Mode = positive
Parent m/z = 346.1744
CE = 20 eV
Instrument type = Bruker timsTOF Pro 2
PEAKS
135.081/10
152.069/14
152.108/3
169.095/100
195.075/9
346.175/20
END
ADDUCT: [M+H]+
CANDIDATE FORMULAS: C16H22F3N3O2 (+2.1 ppm), C13H29ClFN3O2S (+5.3 ppm), C10H25ClFN7O3 (-5.9 ppm), C11H20F5N7 (-8.4 ppm); 48 CHNOPSFCl formulas within 10 ppm
FORMULA: C16H22F3N3O2
PRECURSOR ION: C16H23F3N3O2+
FRAGMENTS: 195.075 C7H10F3N2O+; 169.095 C6H12F3N2+; 152.069 C6H9F3N+
SMILES: O(CC)c1cccc(CNC(=O)NC2CCN(CC(F)(F)F)C2)c1
